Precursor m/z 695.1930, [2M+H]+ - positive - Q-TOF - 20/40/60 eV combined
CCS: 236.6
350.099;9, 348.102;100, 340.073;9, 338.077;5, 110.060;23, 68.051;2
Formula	C16H17N3O4S
Fragments	110.060 C6H8NO+
Smiles	Cc1noc(C)c1CCc1nc(-c2ccc(S(C)(=O)=O)cc2)no1
